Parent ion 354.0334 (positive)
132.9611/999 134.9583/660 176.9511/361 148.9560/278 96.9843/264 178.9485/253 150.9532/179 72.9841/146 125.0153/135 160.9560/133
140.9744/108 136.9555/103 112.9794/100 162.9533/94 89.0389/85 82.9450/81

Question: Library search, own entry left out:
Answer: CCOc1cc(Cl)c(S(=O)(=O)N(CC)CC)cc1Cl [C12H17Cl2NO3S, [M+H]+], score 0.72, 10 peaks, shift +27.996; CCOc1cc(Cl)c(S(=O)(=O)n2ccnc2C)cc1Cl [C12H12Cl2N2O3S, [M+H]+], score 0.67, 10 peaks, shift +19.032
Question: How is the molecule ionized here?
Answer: [M+H]+
Question: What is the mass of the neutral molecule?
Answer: 353.0255
Question: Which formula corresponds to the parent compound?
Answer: C13H17Cl2NO4S
Question: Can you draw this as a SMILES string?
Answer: S(=O)(=O)(NCC1CCCO1)c1cc(Cl)c(OCC)cc1Cl
Question: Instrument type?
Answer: Bruker timsTOF Pro 2
Question: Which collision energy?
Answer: 60 eV
Question: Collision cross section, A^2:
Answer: 176.4
